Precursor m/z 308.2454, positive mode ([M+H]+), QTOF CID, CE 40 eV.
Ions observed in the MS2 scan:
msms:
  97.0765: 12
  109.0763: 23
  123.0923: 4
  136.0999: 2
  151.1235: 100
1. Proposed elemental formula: C16H29N5O
2. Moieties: tertiary amine; urea; piperazine; pyrazole
3. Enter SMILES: CN(C)C(=O)N1CCN(Cc2cn(C)nc2C(C)(C)C)CC1
